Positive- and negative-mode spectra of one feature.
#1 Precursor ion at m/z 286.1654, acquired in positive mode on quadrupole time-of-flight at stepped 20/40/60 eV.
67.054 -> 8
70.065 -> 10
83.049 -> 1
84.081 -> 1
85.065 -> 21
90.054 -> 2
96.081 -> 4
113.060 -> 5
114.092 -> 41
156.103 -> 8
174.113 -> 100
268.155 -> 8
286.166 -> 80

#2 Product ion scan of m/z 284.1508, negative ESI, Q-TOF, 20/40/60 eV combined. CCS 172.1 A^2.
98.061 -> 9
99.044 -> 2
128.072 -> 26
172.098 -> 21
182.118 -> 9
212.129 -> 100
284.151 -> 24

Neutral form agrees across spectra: 285.1581 from 286.1654 as [M+H]+, 285.1581 from 284.1508 as [M-H]-.
Molecular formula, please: C14H23NO5. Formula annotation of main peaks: from the [M+H]+ precursor, 268.155 C14H22NO4+; 174.113 C8H16NO3+; 114.092 C6H12NO+; 85.065 C5H9O+; 70.065 C4H8N+. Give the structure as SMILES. O=C(O)CCN(CC1CCCO1)C(=O)C1CCCOC1.
